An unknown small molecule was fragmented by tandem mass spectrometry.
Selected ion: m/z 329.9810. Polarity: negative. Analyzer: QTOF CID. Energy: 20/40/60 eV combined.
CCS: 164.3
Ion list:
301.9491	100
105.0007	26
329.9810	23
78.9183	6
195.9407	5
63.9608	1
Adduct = [M-H]-
Formula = C12H14BrNO3S
Smiles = O=S(=O)(NC1CCOc2c(Br)cccc21)C1CC1
